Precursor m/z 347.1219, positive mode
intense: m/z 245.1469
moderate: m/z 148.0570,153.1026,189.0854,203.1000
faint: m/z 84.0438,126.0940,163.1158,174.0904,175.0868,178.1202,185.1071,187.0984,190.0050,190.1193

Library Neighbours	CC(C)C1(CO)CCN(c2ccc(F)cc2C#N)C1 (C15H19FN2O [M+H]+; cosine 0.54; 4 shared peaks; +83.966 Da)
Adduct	[M+Na]+
Candidate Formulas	C11H17ClN10 (+0.2 ppm), C8H17F5N6O2 (-2.0 ppm), C13H22F2N2O3S (+2.3 ppm), C17H25O2PS (+4.3 ppm); 49 CHNOPSFCl formulas within 10 ppm
Formula	C13H22F2N2O3S
Smiles	CC(CS(C)(=O)=O)N(C(=O)N1CCC(F)(F)CC1)C1CC1
Name	N-cyclopropyl-4,4-difluoro-N-(1-methanesulfonylpropan-2-yl)piperidine-1-carboxamide
Instrument	Bruker timsTOF Pro 2
Collision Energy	40 eV
